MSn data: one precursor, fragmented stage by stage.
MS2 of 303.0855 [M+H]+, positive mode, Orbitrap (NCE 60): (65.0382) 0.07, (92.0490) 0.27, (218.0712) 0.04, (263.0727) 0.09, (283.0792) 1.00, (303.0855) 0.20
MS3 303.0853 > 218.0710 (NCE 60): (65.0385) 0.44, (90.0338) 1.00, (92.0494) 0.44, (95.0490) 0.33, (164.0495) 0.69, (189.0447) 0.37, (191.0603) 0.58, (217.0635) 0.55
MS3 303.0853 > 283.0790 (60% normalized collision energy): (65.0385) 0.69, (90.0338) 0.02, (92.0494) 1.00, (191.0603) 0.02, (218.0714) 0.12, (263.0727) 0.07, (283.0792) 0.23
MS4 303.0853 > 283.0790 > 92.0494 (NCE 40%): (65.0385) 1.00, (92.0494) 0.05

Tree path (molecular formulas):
C15H10F3N4+ -(CH2F3N)-> C14H8N3+
C15H10F3N4+ -(FH)-> C15H9F2N4+
formula: C15H9F3N4
smiles: FC(F)(F)c1nc2ccc(-c3nc4ccccc4[nH]3)cc2[nH]1
name: 2-(trifluoromethyl)-5,2'-bis(1H-benzimidazole)
